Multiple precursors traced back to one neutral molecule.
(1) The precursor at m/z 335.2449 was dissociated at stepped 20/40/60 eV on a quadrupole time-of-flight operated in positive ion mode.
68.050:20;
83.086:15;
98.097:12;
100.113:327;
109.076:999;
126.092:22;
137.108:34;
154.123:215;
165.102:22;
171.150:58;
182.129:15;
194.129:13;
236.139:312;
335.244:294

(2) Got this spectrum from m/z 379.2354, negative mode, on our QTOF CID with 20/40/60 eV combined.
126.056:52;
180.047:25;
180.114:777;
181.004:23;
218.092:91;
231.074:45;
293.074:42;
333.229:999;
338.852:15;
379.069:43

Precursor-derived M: 334.2376 from 335.2449 as [M+H]+, 334.2372 from 379.2354 as [M+HCOO]-.
Elemental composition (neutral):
C18H30N4O2
Major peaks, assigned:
from the [M+H]+ precursor, 236.139 C12H18N3O2+, 171.150 C9H19N2O+, 154.123 C9H16NO+, 109.076 C6H9N2+, 100.113 C6H14N+
Canonical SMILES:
C(CC(=O)N1CCCCC1C)NC(=O)C(C)Cc1c(C)n[nH]c1C
What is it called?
3-(3,5-dimethyl-1H-pyrazol-4-yl)-2-methyl-N-[3-(2-methylpiperidin-1-yl)-3-oxopropyl]propanamide
